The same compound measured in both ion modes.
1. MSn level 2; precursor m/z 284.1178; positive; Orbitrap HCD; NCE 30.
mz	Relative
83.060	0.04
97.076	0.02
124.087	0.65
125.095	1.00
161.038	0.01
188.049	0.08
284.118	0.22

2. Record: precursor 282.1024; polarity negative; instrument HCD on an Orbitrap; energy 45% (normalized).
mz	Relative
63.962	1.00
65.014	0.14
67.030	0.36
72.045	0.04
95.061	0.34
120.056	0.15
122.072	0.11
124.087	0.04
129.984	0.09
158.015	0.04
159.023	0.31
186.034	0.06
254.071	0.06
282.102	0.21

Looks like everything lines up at 283.1105 from 284.1178 as [M+H]+, 283.1097 from 282.1024 as [M-H]- neutral.
1. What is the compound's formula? C11H17N5O2S
2. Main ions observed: from the [M-H]- precursor, 159.023 C5H7N2O2S-; 95.061 C5H7N2-; 67.030 C3H3N2-; 65.014 C3HN2-; 63.962 O2S-
3. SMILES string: CCn1cc(S(=O)(=O)Nc2c(C)c(C)nn2C)cn1
